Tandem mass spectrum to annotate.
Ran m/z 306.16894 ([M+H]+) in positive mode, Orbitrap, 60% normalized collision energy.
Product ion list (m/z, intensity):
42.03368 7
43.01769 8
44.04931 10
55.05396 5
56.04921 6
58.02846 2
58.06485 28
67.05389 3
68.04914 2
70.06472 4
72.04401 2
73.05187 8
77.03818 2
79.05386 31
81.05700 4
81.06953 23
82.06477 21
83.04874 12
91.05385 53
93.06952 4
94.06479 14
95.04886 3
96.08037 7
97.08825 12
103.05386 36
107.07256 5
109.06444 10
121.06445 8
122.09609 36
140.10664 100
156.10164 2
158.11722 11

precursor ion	C17H24NO4+
diagnostic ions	91.05385 = benzyl/tropylium
formula	C17H23NO4
rdbe	7
np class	Alkaloids > Ornithine alkaloids
smiles	CN1C2CC(OC(=O)C(CO)c3ccccc3)CC1C(O)C2
name	anisodamine
